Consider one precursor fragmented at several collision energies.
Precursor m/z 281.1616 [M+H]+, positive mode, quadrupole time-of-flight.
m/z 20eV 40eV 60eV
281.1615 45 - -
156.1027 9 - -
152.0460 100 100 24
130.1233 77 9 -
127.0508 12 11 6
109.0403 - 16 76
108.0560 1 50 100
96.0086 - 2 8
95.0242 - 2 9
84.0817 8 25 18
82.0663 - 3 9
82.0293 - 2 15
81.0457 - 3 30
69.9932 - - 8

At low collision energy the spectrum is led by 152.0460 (C6H6N3O2+); at high energy, 108.0560 (C5H6N3+) takes over.
formula: C13H20N4O3
smiles: CCOCC1CCN(C(=O)Nc2ccnc(OC)n2)C1
